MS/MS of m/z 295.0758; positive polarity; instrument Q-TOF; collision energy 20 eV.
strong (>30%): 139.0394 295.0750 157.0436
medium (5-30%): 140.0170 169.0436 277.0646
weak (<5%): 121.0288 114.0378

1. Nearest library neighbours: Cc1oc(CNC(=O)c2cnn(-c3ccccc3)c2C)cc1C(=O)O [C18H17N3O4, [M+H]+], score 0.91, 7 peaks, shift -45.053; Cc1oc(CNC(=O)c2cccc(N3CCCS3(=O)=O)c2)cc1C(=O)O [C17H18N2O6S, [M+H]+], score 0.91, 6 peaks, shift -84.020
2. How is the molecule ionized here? [M+H]+
3. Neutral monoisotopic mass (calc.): 294.0674
4. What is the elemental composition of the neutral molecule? C13H14N2O4S
5. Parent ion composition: C13H15N2O4S+
6. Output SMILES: Cc1nc(C)c(C(=O)NCc2cc(C(=O)O)c(C)o2)s1
7. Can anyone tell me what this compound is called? 5-{[(2,4-dimethyl-1,3-thiazol-5-yl)formamido]methyl}-2-methylfuran-3-carboxylic acid
